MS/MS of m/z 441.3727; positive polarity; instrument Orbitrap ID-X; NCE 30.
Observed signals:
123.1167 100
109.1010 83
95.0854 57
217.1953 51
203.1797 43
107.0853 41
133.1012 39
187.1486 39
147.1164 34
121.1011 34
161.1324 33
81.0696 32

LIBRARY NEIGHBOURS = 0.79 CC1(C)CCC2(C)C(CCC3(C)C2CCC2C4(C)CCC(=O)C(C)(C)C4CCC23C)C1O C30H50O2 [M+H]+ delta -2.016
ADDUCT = [M+H-2H2O]+
CANDIDATE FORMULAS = C30H52O4 (0.0 ppm), C28H54F2OS (+0.4 ppm), C23H52N6O2S (-1.5 ppm), C27H53FO5 (-2.4 ppm), C31H48N4 (-2.8 ppm); 11 CHNOPSFCl formulas within 5 ppm
FORMULA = C30H52O4
CLASS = Triterpenoids
NP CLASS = Terpenoids; Triterpenoids
GROUPS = alcohol, steroid-type tetracycle, prenyl
SMILES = CC(C)=CCCC(C)(O)C1CCC2(C)C1C(O)CC1C3(C)CCC(O)C(C)(C)C3C(O)CC12C
NAME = Protopanaxatriol
MAIN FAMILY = Araliaceae
